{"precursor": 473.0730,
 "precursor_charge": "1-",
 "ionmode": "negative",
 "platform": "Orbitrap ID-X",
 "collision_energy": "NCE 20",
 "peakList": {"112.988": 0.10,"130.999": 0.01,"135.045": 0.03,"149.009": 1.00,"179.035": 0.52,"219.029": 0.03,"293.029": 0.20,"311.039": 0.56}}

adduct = [M-H]-
formula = C22H18O12
class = Organic acids and derivatives > Carboxylic acids and derivatives > Tetracarboxylic acids and derivatives
smiles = O=C(C=Cc1ccc(O)c(O)c1)OC(C(=O)O)C(OC(=O)C=Cc1ccc(O)c(O)c1)C(=O)O
name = Chicoric acid
reported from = Echinacea purpurea, Echinacea pallida, Echinacea angustifolia, Cichorium intybus, among others
